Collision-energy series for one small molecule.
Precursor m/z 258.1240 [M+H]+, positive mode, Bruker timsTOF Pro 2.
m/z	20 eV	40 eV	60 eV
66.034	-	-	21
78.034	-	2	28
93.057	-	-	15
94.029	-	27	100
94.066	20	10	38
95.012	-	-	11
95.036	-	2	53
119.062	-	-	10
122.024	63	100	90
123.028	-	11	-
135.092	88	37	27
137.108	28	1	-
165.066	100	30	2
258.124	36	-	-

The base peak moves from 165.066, C8H9N2O2+, at the lowest energy to 94.029, C5H4NO+, at the highest.
fragments: 165.066 C8H9N2O2+, 137.108 C8H13N2+, 135.092 C8H11N2+, 122.024 C6H4NO2+, 95.036 C5H5NO+, 94.066 C6H8N+, 94.029 C5H4NO+, 93.057 C6H7N+
formula: C14H15N3O2
smiles: CC1c2cccn2CCN1C(=O)c1ccc(O)nc1
